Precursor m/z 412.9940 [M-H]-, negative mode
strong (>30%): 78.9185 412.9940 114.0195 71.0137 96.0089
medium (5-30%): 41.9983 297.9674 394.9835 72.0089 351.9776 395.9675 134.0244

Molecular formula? C16H13BrF2N2O4. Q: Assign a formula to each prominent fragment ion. 114.0195 C4H4NO3-, 96.0089 C4H2NO2-, 78.9185 Br-, 71.0137 C3H3O2-, 41.9983 CNO-. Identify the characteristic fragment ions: 78.9185 = bromide; 41.9983 = cyanate. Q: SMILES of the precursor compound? NC(CC(=O)Nc1ccc(Oc2cc(F)c(F)cc2Br)cc1)C(=O)O. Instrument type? Orbitrap ID-X, MSn scans merged into one pseudo-MS2. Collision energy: merged NCE 20/30/40/60.
